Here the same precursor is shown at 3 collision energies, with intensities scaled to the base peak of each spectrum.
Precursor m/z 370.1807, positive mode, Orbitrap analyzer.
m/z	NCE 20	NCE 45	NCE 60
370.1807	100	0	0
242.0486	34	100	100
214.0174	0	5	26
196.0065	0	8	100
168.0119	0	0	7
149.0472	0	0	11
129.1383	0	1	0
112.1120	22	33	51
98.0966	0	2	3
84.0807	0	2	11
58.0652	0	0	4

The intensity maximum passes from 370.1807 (C17H28N3O4S+) at low energy to 196.0065 (C8H6NO3S+) at high energy.
1. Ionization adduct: [M+H]+
2. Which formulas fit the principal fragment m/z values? 242.0486 C10H12NO4S+, 214.0174 C8H8NO4S+, 196.0065 C8H6NO3S+, 149.0472 C8H7NO2+, 112.1120 C7H14N+, 84.0807 C5H10N+
3. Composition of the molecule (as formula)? C17H27N3O4S
4. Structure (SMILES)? O=C(NCC1CCCN1CC)c1cc(S(=O)(=O)CC)c(N)cc1OC
5. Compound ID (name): amisulpride
